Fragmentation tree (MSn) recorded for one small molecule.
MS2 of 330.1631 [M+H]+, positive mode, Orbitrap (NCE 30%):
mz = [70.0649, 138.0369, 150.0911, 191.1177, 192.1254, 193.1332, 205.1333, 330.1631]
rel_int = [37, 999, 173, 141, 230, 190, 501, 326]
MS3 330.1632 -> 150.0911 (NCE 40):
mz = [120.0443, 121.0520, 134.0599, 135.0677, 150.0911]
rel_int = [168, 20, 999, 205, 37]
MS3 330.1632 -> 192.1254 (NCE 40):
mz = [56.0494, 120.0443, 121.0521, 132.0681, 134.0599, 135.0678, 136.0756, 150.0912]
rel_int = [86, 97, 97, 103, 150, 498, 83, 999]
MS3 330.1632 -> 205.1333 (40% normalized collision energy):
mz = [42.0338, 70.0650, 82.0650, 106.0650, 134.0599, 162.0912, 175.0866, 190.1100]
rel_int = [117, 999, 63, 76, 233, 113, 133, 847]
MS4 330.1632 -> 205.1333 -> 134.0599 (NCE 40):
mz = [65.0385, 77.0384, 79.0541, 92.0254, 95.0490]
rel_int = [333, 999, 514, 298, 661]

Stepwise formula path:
C18H24N3OS+ -(C9H12N2S)-> C9H12NO+
C18H24N3OS+ -(C7H8NS)-> C11H16N2O+
C18H24N3OS+ -(C6H7NS)-> C12H17N2O+ -(C4H9N)-> C8H8NO+
{"formula": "C18H23N3OS", "smiles": "COc1ccccc1N1CCN(Cc2nc3c(s2)CCC3)CC1", "name": "1-({4H,5H,6H-cyclopenta[d][1,3]thiazol-2-yl}methyl)-4-(2-methoxyphenyl)piperazine"}
